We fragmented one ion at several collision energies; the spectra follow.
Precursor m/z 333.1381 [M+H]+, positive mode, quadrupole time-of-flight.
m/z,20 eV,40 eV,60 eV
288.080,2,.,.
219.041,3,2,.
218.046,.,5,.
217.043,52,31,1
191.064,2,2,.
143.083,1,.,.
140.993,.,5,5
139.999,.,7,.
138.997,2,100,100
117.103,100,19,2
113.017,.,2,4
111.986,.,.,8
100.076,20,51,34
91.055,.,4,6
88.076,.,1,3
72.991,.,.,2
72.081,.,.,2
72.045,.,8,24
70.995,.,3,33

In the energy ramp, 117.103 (C5H13N2O+) starts as the base peak and 138.997 (C5H3N2OS+) ends as it.
Product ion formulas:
217.043 C11H9N2OS+; 138.997 C5H3N2OS+; 117.103 C5H13N2O+; 100.076 C5H10NO+; 72.045 C3H6NO+
Anyone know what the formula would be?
C16H20N4O2S
Structure, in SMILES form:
CN(C)C(=O)CCNC(=O)Nc1nc(Cc2ccccc2)cs1
